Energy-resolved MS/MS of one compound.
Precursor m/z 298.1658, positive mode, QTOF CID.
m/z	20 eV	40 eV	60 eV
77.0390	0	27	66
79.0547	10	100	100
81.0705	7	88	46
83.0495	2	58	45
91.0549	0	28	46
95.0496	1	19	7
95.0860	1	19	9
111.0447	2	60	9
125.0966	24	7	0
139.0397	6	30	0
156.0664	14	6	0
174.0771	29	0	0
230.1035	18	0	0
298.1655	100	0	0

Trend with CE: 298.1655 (C15H24NO5+) dominant early, 79.0547 (C6H7+) dominant late.
Precursor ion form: [M+H]+
Which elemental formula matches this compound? C15H23NO5
Which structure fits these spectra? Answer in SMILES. O=C(NC1CCOC2(CCC2)C1)C1=CC(O)C(O)C(O)C1
